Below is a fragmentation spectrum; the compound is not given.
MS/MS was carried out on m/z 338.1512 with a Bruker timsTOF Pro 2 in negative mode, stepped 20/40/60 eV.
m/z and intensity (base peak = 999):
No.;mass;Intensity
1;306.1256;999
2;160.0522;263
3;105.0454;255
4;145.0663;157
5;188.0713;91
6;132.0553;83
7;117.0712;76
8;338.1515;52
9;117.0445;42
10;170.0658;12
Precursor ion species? [M-H]-
NEUTRAL_LOSSES: CH4O (methanol) to 306.1256
Which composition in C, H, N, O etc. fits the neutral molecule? C19H21N3O3
Compound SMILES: [nH]1ccnc1C1CC(OC)CN1C(=O)c1oc2ccccc2c1CC
